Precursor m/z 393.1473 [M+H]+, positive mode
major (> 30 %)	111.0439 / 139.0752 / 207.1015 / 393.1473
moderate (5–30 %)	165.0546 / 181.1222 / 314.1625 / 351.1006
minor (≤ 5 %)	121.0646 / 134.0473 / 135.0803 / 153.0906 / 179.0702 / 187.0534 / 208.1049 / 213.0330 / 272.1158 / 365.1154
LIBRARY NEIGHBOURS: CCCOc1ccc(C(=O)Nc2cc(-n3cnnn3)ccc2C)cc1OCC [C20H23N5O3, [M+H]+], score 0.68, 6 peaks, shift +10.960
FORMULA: C19H24N2O5S
SMILES: CCCOc1ccc(C(=O)Nc2cccc(NS(C)(=O)=O)c2)cc1OCC
INSTRUMENT: Orbitrap ID-X
COLLISION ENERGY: 20% (normalized)
